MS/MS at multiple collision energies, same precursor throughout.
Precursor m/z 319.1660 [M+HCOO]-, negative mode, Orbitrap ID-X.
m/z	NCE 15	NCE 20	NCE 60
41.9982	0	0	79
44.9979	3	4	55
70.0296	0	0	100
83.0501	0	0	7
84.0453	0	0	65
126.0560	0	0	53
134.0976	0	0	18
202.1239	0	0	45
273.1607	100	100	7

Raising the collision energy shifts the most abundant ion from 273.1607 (C16H21N2O2-) to 70.0296 (C3H4NO-).
What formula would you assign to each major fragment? 273.1607 C16H21N2O2-, 202.1239 C13H16NO-, 134.0976 C9H12N-, 126.0560 C6H8NO2-, 84.0453 C4H6NO-, 70.0296 C3H4NO-, 41.9982 CNO-
So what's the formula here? C16H22N2O2
Give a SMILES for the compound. CCc1cc(NC(=O)C2(C)CCC(=O)NC2)ccc1C
